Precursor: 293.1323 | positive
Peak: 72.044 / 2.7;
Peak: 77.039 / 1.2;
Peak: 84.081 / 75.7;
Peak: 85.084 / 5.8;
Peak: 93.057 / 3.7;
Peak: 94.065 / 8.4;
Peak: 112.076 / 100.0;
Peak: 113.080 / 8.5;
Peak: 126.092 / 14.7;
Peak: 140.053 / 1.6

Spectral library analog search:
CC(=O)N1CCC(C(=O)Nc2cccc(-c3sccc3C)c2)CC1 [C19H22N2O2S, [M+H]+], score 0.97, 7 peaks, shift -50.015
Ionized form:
[M+H]+
Formula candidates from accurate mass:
C15H20N2O2S (+1.6 ppm), C12H21FN2O3S (-2.3 ppm), C14H22ClFO3 (+3.0 ppm), C12H24N2O2S2 (-9.9 ppm); 31 CHNOPSFCl formulas within 10 ppm
Suggest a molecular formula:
C15H20N2O2S
Diagnostic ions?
84.081 = tetrahydropyridinium (piperidine type)
What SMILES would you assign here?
CSc1ccccc1NC(=O)C1CCN(C(C)=O)CC1
What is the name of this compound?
1-acetyl-N-[2-(methylsulfanyl)phenyl]piperidine-4-carboxamide
Instrument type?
Bruker timsTOF Pro 2
Energy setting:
40 eV
Collision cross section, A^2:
171.3
